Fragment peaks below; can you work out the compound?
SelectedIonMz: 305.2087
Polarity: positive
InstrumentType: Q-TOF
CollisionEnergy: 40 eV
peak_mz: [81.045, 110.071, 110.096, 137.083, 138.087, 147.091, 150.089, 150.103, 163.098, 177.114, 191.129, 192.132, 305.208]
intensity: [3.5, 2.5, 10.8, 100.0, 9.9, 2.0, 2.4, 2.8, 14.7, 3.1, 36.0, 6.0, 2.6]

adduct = [M+H]+
formula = C15H24N6O
smiles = N(C)c1cc(N2CCC(N3CCCC3C(N)=O)CC2)ncn1
